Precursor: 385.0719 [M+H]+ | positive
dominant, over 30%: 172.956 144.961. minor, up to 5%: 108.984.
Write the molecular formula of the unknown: C17H18Cl2N2O4
Resolved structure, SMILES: O=C(NCC1(C(=O)O)CC1)C1CCCN1C(=O)c1cc(Cl)cc(Cl)c1
MS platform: Bruker timsTOF Pro 2
Collision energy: 60 eV
Collision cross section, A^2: 192.4
